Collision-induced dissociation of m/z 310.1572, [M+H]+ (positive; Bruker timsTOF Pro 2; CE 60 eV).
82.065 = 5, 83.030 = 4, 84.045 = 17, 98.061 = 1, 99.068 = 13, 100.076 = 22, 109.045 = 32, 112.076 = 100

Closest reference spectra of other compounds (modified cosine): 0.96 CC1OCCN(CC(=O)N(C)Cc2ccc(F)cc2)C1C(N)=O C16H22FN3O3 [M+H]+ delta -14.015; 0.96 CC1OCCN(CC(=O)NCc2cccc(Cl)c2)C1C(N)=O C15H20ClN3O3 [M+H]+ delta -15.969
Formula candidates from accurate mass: C15H20FN3O3 (+3.4 ppm), C23H19N (-5.9 ppm), C9H21FN7O2P (+6.7 ppm), C15H23ClF3N (+9.1 ppm); 30 CHNOPSFCl formulas within 10 ppm
Which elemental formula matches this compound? C15H20FN3O3
Do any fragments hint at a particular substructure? 109.045 = fluorobenzyl, 100.076 = methylene-morpholinium
Structural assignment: c1(CNC(=O)CN2CCOC(C)C2C(N)=O)ccc(F)cc1
Structure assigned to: (2R,3S)-4-({[(4-fluorophenyl)methyl]carbamoyl}methyl)-2-methylmorpholine-3-carboxamide
